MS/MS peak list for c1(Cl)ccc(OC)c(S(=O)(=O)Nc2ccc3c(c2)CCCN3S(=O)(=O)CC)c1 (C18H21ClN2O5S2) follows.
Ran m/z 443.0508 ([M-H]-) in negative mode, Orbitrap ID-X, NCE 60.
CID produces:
peak	m/z	int (%)	Annotation
1	63.9619	100	O2S-
2	64.9697	6	HO2S-
3	93.0009	100	C2H5O2S-
4	140.0028	4
5	141.9820	4
6	144.0686	17	C9H8N2-
7	145.0764	22	C9H9N2-
8	253.0528	3
9	269.0478	21
10	270.0555	21
11	349.0410	19	C16H14ClN2O3S-
